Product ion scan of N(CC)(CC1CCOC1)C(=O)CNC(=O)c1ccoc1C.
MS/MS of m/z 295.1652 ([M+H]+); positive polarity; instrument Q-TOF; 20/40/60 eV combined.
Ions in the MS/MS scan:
(109.029, 100) C6H5O2+;
(130.123, 40) C7H16NO+;
(138.056, 9) C7H8NO2+;
(166.051, 19) C8H8NO3+;
(295.166, 5) C15H23N2O4+
Ion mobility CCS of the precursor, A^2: 166.0
